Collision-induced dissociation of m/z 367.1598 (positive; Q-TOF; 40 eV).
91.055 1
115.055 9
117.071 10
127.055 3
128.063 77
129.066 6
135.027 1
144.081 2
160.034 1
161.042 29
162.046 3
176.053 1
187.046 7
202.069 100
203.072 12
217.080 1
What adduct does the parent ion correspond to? [M+H]+
Possible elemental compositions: C20H22N4OS (+3.0 ppm), C12H26N6O3S2 (+4.8 ppm), C15H27ClN2O6 (-8.9 ppm); 80 CHNOPSFCl formulas within 10 ppm
What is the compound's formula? C20H22N4OS
Major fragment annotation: 202.069 C12H12NS+, 187.046 C11H9NS+
SMILES: C#CCCC1(CCC(=O)NC(C)c2ccc(-c3csc(C)n3)cc2)N=N1
